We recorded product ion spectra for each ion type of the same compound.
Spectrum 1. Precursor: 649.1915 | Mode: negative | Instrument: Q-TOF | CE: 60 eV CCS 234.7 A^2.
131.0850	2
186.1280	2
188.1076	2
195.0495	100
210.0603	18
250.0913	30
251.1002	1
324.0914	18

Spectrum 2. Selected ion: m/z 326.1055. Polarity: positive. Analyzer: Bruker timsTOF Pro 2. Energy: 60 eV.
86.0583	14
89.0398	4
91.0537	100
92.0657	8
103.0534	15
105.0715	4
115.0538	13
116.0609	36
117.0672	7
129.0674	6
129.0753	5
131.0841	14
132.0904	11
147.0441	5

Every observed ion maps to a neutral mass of 325.0994 from 649.1915 as [2M-H]-; 325.0982 from 326.1055 as [M+H]+.
Question: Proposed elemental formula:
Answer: C15H19NO5S
Question: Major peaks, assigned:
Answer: from the [M+H]+ precursor, 131.0841 C10H11+, 116.0609 C9H8+, 103.0534 C8H7+, 91.0537 C7H7+, 86.0583 C4H8NO+
Question: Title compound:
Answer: 3-(5,6,7,8-tetrahydronaphthalene-2-sulfonamido)oxolane-3-carboxylic acid
Question: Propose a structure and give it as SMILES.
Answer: O=C(O)C1(NS(=O)(=O)c2ccc3c(c2)CCCC3)CCOC1
